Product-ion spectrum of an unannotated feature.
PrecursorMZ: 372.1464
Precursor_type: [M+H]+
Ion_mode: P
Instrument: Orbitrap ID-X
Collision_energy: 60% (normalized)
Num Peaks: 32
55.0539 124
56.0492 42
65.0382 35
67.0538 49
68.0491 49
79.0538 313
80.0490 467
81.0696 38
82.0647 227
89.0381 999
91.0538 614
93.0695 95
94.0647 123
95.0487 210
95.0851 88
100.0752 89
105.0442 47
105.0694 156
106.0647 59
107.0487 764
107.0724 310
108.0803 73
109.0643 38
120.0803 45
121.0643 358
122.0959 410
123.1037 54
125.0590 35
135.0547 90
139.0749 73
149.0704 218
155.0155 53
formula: C17H25NO6S
smiles: COCc1cccc(S(=O)(=O)N2CCC(O)(C(C)(C)C(=O)O)CC2)c1
